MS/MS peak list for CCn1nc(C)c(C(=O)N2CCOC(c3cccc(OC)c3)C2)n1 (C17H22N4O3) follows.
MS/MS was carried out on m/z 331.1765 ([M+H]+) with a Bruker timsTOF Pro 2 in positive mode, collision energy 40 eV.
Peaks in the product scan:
peak(110.0354, 34.2) "C4H4N3O+"
peak(137.0829, 2.4) "C6H9N4+"
peak(138.0668, 100.0) "C6H8N3O+"
peak(144.0575, 2.6)
peak(182.0933, 7.5) "C8H12N3O2+"
peak(229.0849, 2.5)
peak(230.0918, 2.1)
CCS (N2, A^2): 181.4
